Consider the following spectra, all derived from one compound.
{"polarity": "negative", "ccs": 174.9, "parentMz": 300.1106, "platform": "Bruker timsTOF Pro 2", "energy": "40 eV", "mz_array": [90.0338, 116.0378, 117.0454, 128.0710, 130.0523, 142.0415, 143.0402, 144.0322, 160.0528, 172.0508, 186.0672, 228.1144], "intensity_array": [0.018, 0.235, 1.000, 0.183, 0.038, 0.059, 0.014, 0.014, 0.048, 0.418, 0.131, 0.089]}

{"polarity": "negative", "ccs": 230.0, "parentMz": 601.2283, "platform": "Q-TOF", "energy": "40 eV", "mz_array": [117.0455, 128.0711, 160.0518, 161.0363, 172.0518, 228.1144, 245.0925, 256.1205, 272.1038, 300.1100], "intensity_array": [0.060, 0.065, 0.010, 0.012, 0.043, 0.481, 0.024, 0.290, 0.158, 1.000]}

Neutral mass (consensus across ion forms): 301.1179 from 300.1106 as [M-H]-; 301.1178 from 601.2283 as [2M-H]-
1. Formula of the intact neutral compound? C14H15N5O3
2. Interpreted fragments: from the [2M-H]- precursor, 300.1100 C14H14N5O3-, 256.1205 C13H14N5O-, 128.0711 C6H10NO2-
3. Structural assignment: O=C(O)C1CCCN(C(=O)c2ccc(-n3cnnn3)cc2)C1
